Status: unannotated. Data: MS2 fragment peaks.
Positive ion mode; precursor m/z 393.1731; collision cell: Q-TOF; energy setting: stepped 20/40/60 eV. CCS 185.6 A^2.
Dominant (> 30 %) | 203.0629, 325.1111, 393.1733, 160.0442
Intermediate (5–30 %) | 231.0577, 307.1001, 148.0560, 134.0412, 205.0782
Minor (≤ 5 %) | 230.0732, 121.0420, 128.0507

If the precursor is [M+H]+, then M = 393.1731 - 1.0073 = 392.1658 Da.
Considering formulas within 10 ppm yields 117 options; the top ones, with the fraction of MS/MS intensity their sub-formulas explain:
C24H25ClN2O +0.7 ppm, 83%
C23H25N2O2P +1.2 ppm, 95%
C16H29ClN4O3S +2.4 ppm, 95%
C22H21FN4O2 +2.5 ppm, 97%
C15H29N4O4PS +2.8 ppm, 95%
Looks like C22H21FN4O2 is the answer: fragments fit, +2.5 ppm, RDBE 14.
Major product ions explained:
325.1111 C17H14FN4O2+, loss of C5H8
307.1001 C17H12FN4O+, loss of C5H10O
231.0577 C12H8FN2O2+, loss of C10H14N2
230.0732 C12H9FN3O+, loss of C10H13NO
205.0782 C11H10FN2O+, loss of C11H12N2O
203.0629 C11H8FN2O+, loss of C11H14N2O
160.0442 C9H5FN2+, loss of C13H17N2O2
Matched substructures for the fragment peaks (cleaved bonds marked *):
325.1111 *N(C(=O)c1nn(-c2ccccc2F)c(C)cc1=O)c1ccccn1
231.0577 *C(=O)c1nn(-c2ccccc2F)c(C)cc1=O
205.0782 *c1nn(-c2ccccc2F)c(C)cc1=O
203.0629 *c1nn(-c2ccccc2F)c(C)cc1=O
Top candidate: N-cyclopentyl-1-(2-fluorophenyl)-6-methyl-4-oxo-N-(pyridin-2-yl)-1,4-dihydropyridazine-3-carboxamide, C22H21FN4O2, SMILES Cc1cc(=O)c(C(=O)N(c2ccccn2)C2CCCC2)nn1-c1ccccc1F
